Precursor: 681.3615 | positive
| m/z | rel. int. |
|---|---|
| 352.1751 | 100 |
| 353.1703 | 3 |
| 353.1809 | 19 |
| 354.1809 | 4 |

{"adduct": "[2M+Na]+", "formula": "C17H23N5O2", "instrument": "Bruker timsTOF Pro 2", "collision_energy": "40 eV", "ccs": "295.4"}
